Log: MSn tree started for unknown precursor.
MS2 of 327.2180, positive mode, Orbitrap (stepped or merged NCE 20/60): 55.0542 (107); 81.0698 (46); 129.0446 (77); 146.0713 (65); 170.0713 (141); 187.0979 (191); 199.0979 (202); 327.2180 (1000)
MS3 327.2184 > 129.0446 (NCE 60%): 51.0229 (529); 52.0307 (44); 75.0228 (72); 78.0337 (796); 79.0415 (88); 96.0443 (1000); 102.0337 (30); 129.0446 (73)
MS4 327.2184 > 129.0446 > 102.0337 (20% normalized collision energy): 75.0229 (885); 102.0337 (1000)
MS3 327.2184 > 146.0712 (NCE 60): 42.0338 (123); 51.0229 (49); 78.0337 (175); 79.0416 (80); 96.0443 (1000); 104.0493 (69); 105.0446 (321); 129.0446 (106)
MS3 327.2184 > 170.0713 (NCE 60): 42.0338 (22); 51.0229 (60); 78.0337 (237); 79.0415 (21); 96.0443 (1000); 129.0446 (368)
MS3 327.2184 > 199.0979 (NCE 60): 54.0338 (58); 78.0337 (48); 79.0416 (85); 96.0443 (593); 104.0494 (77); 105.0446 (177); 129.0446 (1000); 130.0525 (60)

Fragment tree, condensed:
C19H27N4O+ -(C11H22N2O)-> C8H5N2+ -(CHN)-> C7H4N+
C19H27N4O+ -(C11H19NO)-> C8H8N3+
C19H27N4O+ -(C9H19NO)-> C10H8N3+
C19H27N4O+ -(C8H16O)-> C11H11N4+
Question: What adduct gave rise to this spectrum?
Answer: [M+H]+
Question: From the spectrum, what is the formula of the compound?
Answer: C19H26N4O
Question: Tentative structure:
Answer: Cc1nc(NCCC2CC(C)OC(C)C2)cc(-c2ccccn2)n1
